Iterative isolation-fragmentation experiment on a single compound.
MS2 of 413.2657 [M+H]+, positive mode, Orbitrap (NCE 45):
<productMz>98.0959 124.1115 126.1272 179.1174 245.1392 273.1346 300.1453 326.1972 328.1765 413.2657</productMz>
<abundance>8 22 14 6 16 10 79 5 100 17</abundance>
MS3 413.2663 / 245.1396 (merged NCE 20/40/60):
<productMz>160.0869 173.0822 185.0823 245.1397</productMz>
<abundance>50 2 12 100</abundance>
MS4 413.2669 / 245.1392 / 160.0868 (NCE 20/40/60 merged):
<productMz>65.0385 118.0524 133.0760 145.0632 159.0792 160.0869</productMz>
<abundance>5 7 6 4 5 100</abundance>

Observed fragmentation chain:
C22H33N6O2+, minus C9H16N2O gives C13H17N4O+, minus C4H7NO gives C9H10N3+
Question: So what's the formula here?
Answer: C22H32N6O2
Question: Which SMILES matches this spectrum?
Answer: Cc1cc(C)nc2nc(C(=O)NCCCN3CCCCC3)nc(N3CCOCC3)c12
